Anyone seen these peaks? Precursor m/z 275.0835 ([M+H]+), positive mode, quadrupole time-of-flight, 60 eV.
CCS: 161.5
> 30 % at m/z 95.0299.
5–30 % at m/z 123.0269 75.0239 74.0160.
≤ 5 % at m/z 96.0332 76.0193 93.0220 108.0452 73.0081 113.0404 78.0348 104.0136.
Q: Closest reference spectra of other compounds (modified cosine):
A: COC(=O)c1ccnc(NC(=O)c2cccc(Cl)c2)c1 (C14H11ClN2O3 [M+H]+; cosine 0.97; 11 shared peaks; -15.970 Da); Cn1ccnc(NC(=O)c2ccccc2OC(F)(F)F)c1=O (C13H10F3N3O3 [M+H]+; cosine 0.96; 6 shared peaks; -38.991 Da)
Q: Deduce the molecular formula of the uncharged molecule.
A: C14H11FN2O3
Q: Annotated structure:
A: COC(=O)c1ccnc(NC(=O)c2ccc(F)cc2)c1
